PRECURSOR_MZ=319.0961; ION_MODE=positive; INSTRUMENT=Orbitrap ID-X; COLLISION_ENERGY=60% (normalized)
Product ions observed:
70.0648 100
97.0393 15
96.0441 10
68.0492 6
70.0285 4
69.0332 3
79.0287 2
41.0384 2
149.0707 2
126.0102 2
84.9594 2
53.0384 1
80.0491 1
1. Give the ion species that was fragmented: [M+H]+
2. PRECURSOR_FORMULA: C15H16ClN4O2+
3. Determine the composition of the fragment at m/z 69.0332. C4H5O+
4. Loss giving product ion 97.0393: C11H11ClN2O
5. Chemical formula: C15H15ClN4O2
6. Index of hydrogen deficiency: 10
7. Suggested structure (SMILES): O=C(Nc1ccc(Cl)cc1)N1CCC(Oc2ccncn2)C1
8. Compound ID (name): N-(4-chlorophenyl)-3-(pyrimidin-4-yloxy)pyrrolidine-1-carboxamide
